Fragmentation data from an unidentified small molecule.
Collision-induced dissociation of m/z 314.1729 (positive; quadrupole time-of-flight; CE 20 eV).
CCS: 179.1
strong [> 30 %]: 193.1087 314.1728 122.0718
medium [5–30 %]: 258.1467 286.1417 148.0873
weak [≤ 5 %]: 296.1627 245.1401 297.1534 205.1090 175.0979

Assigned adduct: [M+H]+. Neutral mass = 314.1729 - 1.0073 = 313.1656 Da.
Mass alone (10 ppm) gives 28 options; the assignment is C15H19N7O, error +1.6 ppm, RDBE 10.
The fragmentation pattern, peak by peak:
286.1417 C13H16N7O+, loss of ethylene (C2H4)
258.1467 C12H16N7+, loss of C3H4O
193.1087 C9H13N4O+, loss of C6H7N3
148.0873 C8H10N3+, loss of C7H10N4O
122.0718 C6H8N3+, loss of C9H12N4O
Fragmentation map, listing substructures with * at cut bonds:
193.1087 *NC(=O)c1ccnc(N2CCCC2)n1
148.0873 *c1ccnc(N2CCCC2)n1
122.0718 *C1(c2nnc[nH]2)CCC1
Name: 2-(pyrrolidin-1-yl)-N-[1-(4H-1,2,4-triazol-3-yl)cyclobutyl]pyrimidine-4-carboxamide; Formula: C15H19N7O; SMILES: O=C(NC1(c2nnc[nH]2)CCC1)c1ccnc(N2CCCC2)n1
